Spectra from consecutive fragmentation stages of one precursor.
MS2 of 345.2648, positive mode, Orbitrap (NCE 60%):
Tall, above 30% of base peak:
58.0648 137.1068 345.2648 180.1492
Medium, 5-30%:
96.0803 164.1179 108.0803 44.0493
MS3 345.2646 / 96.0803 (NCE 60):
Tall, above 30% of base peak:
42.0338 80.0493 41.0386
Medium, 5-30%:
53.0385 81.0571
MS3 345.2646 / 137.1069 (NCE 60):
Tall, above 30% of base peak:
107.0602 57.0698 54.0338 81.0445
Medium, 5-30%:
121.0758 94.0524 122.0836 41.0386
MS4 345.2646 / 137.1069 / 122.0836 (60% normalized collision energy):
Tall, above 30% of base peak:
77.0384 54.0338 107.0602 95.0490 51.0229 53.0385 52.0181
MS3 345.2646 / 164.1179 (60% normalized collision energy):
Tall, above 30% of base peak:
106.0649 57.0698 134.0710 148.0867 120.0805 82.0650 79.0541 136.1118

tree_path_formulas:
C20H33N4O+, minus C14H23N3O gives C6H10N+
C20H33N4O+, minus C12H20N2O gives C8H13N2+, minus CH3 gives C7H10N2+
C20H33N4O+, minus C11H19NO gives C9H14N3+
Adduct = [M+H]+
Formula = C20H32N4O
Smiles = CC(C)(C)c1ccc(N2CC3CN(CC4CCCOC4)CC3C2)nn1
